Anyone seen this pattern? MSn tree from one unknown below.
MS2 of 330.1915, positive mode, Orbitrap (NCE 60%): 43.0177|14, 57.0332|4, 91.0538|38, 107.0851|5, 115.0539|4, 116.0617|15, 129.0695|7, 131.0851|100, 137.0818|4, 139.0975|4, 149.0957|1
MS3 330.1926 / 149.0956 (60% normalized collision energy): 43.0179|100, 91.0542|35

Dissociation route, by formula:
C17H24N5O2+, minus C7H11N5O gives C10H13O+
Q: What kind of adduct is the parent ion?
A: [M+H]+
Q: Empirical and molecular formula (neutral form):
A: C17H23N5O2
Q: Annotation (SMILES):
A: CC(C)(O)c1ccc(CNC(=O)N2CCn3nc(C)nc3C2)cc1
